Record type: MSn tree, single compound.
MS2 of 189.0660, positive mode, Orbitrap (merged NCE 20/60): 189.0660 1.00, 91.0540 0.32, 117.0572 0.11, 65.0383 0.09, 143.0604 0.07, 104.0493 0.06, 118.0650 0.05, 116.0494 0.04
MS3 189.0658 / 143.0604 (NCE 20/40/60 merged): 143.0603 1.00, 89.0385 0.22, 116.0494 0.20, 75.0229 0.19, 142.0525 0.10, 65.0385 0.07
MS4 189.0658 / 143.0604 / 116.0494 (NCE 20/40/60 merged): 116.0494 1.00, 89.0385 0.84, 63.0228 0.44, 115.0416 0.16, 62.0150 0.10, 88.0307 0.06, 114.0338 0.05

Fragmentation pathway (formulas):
C10H9N2O2+, minus CH2O2 gives C9H7N2+, minus CHN gives C8H6N+
{"adduct": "[M+H]+", "formula": "C10H8N2O2", "smiles": "O=C(O)c1cccc(-n2ccnc2)c1", "name": "3-(1H-imidazol-1-yl)benzoic acid"}
